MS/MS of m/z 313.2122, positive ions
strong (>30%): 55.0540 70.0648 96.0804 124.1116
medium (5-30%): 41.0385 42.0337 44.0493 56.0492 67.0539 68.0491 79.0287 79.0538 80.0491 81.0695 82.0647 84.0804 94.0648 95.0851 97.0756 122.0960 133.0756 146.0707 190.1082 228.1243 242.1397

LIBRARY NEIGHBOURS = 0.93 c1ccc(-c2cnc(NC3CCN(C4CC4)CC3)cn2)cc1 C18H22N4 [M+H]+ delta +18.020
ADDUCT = [M+H]+
NEUTRAL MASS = 312.2062
CANDIDATE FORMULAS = C9H28N8O2S (-2.1 ppm), C11H29ClN6O2 (+2.8 ppm), C17H24N6 (-4.2 ppm), C9H25FN8O3 (+5.0 ppm); 9 CHNOPSFCl formulas within 5 ppm
FORMULA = C17H24N6
PRECURSOR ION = C17H25N6+
FRAGMENTS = 124.1116 C8H14N+; 96.0804 C6H10N+; 82.0647 C5H8N+; 70.0648 C4H8N+; 55.0540 C4H7+
GROUPS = tertiary amine, piperidine, pyrazole
SMILES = Cc1cc(C)n(-c2ccc(NC3CCN(C4CC4)CC3)nn2)n1
INSTRUMENT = Orbitrap ID-X
COLLISION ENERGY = NCE 60
